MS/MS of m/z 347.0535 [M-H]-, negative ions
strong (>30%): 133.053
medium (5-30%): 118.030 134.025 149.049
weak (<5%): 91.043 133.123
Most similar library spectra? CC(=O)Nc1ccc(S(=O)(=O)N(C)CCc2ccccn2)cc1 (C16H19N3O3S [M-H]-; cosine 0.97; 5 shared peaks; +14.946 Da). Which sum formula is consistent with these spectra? C16H16N2O3S2. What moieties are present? amide, aniline nitrogen, sulfonamide, thioether, benzene ring. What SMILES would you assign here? CC(=O)Nc1ccc(S(=O)(=O)N2CCSc3ccccc32)cc1. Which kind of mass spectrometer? Bruker timsTOF Pro 2. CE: 40 eV. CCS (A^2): 178.3.
